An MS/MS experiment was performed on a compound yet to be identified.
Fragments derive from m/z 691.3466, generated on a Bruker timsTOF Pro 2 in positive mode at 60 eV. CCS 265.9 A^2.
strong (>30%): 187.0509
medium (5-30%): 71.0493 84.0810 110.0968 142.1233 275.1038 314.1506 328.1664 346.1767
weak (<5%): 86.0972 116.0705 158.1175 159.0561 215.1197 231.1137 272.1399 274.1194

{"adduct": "[2M+H]+", "neutral_mass": "345.1689", "precursor_ion": "C36H47N6O8+", "fragments": "346.1767 C18H24N3O4+, 328.1664 C18H22N3O3+, 314.1506 C17H20N3O3+, 187.0509 C10H7N2O2+, 84.0810 C5H10N+", "formula": "C18H23N3O4", "rdbe": "9", "groups": "amide, methoxy, benzene ring, morpholine", "smiles": "COCC1CN(C(=O)c2cccc(-c3nnc(C)o3)c2)CC(C)(C)O1"}
